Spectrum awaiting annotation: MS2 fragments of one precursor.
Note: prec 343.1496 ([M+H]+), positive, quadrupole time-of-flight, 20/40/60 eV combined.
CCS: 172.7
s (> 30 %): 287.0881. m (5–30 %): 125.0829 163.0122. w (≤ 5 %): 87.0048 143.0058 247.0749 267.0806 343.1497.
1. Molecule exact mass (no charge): 342.1416
2. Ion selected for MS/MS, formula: C14H18F3N6O+
3. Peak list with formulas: 287.0881 C10H10F3N6O+, 267.0806 C10H9F2N6O+, 247.0749 C10H8FN6O+, 163.0122 C5H2F3N2O+
4. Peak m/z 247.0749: C10H8FN6O+
5. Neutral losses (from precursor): C4H8 (butene) to 287.0881
6. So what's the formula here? C14H17F3N6O
7. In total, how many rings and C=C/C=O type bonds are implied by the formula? 8
8. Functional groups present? amide; pyrazole; trifluoromethyl
9. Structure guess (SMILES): CC(C)(C)n1ncc(C(=O)Nc2nncn2C2CC2)c1C(F)(F)F
